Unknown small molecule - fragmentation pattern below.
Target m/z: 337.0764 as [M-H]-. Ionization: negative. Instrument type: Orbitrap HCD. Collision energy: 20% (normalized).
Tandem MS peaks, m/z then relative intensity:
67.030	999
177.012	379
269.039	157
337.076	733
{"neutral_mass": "338.0837", "precursor_ion": "C17H13N4O2S-", "fragments": "269.039 C14H9N2O2S-; 177.012 C8H5N2OS-; 67.030 C3H3N2-", "formula": "C17H14N4O2S", "rdbe": "13", "groups": "amide; benzene ring; furan; pyrazole; thiazole", "smiles": "O=C(NCC(c1ccco1)n1cccn1)c1ccc2ncsc2c1"}
